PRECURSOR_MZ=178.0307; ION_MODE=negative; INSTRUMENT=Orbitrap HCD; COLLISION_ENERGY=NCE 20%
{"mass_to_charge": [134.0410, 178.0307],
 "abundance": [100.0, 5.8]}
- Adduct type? [M-H]-
- Formula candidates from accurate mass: C9H6FNO2 (-1.6 ppm), C4H7ClFN5 (+3.2 ppm), C12H5NO (+4.8 ppm)
- Determine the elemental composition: C9H6FNO2
- Which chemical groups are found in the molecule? carboxylic acid, benzene ring, indole, aryl fluoride
- What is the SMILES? O=C(O)c1cc2ccc(F)cc2[nH]1
- Library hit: 6-Fluoroindole-2-carboxylic acid
